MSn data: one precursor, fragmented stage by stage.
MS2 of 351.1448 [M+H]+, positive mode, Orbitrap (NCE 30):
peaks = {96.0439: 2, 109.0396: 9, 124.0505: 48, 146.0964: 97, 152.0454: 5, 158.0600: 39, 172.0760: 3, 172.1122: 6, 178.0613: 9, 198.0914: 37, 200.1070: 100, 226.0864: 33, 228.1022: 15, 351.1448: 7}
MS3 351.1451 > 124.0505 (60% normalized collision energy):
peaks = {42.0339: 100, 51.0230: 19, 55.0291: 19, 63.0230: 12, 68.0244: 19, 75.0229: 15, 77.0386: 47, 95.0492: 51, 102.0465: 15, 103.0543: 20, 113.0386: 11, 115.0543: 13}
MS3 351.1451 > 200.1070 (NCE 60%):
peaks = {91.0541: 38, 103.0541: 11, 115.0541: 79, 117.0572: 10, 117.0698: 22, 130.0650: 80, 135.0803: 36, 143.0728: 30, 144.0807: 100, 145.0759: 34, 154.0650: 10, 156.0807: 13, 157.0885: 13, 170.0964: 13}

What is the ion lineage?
C19H19N4O3+ -(C14H13NO2)-> C5H6N3O+
C19H19N4O3+ -(C6H5N3O2)-> C13H14NO+
- What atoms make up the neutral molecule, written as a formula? C19H18N4O3
- Proposed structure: Cc1nc(-c2noc(C3CC(=O)N(c4ccc5c(c4)CCC5)C3)n2)co1
